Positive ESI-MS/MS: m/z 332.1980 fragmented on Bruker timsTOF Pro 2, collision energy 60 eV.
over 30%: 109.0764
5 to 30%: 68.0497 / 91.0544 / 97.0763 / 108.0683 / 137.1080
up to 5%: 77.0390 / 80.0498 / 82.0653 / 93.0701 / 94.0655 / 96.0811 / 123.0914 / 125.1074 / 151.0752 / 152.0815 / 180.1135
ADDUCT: [M+H]+
FORMULA: C18H25N3O3
SMILES: CCn1nc(C)c(CNC(=O)Cc2c(OC)cccc2OC)c1C
